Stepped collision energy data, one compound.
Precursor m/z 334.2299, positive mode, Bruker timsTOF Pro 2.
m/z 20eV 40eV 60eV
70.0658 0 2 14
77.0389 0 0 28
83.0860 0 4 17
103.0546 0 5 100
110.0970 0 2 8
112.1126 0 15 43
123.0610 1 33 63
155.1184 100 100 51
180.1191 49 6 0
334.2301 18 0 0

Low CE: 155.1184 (C8H15N2O+) most intense. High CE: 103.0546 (C8H7+) most intense.
Which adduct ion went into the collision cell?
[M+H]+
Major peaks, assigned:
180.1191 C11H15FN+; 155.1184 C8H15N2O+; 123.0610 C8H8F+; 112.1126 C7H14N+; 103.0546 C8H7+; 83.0860 C6H11+; 77.0389 C6H5+; 70.0658 C4H8N+
Give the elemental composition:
C19H28FN3O
Deduced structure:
CC1(CNC(=O)N(CCc2ccc(F)cc2)C2CC2)CCNCC1
